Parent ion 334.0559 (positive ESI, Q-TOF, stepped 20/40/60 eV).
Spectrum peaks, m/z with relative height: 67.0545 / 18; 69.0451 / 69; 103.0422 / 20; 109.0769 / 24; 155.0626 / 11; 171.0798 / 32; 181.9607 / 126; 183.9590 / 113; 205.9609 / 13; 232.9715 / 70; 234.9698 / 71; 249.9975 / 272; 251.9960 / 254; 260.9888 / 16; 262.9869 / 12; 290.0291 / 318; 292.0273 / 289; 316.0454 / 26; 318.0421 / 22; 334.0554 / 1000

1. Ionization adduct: [M+H]+
2. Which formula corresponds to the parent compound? C15H16BrN3O
3. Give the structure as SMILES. OC1CC(CNc2ccnc(-c3ccc(Br)cc3)n2)C1
